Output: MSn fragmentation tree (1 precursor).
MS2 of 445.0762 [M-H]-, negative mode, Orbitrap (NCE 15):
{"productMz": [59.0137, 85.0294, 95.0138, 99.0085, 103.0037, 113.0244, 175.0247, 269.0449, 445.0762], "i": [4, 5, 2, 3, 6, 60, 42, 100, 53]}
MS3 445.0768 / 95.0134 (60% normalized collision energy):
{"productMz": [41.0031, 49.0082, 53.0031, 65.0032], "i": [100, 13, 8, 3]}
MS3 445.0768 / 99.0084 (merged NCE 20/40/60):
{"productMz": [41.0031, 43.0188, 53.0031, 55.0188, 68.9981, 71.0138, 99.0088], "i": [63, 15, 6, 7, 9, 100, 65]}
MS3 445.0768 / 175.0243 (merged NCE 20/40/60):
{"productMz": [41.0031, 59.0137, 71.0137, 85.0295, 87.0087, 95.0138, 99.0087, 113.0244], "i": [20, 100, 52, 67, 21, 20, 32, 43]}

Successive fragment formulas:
C21H17O11-, minus C16H14O9 gives C5H3O2-
C21H17O11-, minus C17H14O8 gives C4H3O3-
C21H17O11-, minus C15H10O5 gives C6H7O6-
formula: C21H18O11
smiles: O=C(O)C1OC(Oc2cc(O)c3c(=O)cc(-c4ccc(O)cc4)oc3c2)C(O)C(O)C1O
name: apigenin-7-O-glucuronide
